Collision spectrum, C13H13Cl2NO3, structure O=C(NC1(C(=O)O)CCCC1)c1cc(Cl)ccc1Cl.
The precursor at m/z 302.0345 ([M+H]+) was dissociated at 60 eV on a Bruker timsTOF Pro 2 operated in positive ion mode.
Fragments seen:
mz:74.0154 rel_int:3 annotation:C6H2+,
mz:108.9843 rel_int:37 annotation:C6H2Cl+,
mz:144.9610 rel_int:100 annotation:C6H3Cl2+,
mz:172.9611 rel_int:66
CCS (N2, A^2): 160.9
